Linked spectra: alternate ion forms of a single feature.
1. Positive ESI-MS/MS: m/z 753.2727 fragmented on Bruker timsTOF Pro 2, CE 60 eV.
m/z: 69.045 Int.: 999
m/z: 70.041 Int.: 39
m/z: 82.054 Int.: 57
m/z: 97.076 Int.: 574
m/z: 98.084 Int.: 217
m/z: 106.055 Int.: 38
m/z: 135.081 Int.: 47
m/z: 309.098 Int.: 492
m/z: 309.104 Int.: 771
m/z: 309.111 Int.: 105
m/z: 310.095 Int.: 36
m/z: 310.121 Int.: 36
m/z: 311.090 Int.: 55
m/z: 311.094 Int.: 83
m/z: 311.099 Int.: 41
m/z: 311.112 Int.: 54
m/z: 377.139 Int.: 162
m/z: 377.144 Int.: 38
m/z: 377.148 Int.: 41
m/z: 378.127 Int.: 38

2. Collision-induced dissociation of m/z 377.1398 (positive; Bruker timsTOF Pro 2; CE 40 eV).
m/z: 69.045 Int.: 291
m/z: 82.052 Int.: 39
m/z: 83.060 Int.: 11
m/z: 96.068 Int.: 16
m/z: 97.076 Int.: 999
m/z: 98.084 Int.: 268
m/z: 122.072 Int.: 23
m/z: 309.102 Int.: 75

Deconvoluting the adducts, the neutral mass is 376.1327 from 753.2727 as [2M+H]+, 376.1325 from 377.1398 as [M+H]+.
1. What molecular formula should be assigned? C16H20N6O3S
2. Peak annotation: from the [M+H]+ precursor, 309.102 C13H17N4O3S+; 98.084 C5H10N2+; 97.076 C5H9N2+; 82.052 C4H6N2+; 69.045 C3H5N2+
3. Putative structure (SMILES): CCc1noc2ncc(S(=O)(=O)N3CCN(C)C(c4ncc[nH]4)C3)cc12
